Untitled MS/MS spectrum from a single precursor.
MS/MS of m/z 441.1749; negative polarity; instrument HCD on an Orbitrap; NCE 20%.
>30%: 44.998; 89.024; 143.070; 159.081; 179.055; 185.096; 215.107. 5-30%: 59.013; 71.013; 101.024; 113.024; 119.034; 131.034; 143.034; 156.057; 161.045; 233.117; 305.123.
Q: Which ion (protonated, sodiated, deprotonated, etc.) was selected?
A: [M+HCOO]-
Q: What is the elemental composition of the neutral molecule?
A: C20H28O8
Q: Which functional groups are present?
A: alcohol; glycoside; alkyne
Q: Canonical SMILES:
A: CC=CC#CC#CC(O)C(C=CCCCO)OC1OC(CO)C(O)C(O)C1O
Q: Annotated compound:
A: Lobetyolin
Q: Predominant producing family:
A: Campanulaceae
